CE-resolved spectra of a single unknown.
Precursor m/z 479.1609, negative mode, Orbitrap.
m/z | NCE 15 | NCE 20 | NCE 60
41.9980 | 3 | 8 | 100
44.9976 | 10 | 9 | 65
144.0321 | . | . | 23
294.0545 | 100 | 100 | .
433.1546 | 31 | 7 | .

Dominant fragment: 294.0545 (C12H12N3O4S-) at low energy, 41.9980 (CNO-) at high energy.
Name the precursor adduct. [M+HCOO]-
Elemental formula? C20H26N4O5S
2D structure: CC1CCC(NC(=O)c2nnc(-c3ccc(S(=O)(=O)N4CCOCC4)cc3)o2)CC1
Proposed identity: N-(4-METHYLCYCLOHEXYL)-5-[4-(MORPHOLINE-4-SULFONYL)PHENYL]-1,3,4-OXADIAZOLE-2-CARBOXAMIDE
